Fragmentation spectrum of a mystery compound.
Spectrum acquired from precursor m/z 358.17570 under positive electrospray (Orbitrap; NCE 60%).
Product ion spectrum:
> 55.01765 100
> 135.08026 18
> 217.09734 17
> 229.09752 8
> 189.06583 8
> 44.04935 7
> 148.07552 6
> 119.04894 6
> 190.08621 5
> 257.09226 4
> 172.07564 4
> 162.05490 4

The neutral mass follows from [M+H]+ as 358.17570 - 1.0073 = 357.1684 Da.
Of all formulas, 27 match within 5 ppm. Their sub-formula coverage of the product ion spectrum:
C19H23N3O4 -1.2 ppm, 100%
C12H20FN9O3 +3.1 ppm, 100%
C12H23N9O2S -3.1 ppm, 100%
Tied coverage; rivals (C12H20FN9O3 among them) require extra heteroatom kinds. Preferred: C19H23N3O4, -1.2 ppm, RDBE 10.
Subformula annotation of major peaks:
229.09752 C13H13N2O2+, loss of C6H11NO2
217.09734 C12H13N2O2+, loss of C7H11NO2
189.06583 C10H9N2O2+, loss of C9H15NO2
55.01765 C3H3O+, loss of C16H21N3O3
44.04935 C2H6N+, loss of C17H18N2O4
Give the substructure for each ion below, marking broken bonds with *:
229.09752 *Cn1cnc(-c2ccc(OCC)cc2)cc1=O
217.09734 *n1cnc(-c2ccc(OCC)cc2)cc1=O
189.06583 *Oc1ccc(-c2cc(=O)n(*)cn2)cc1
55.01765 *CCCO*
Identified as CCOc1ccc(-c2cc(=O)n(CC(=O)NCC3CCCO3)cn2)cc1 (molecular formula C19H23N3O4).
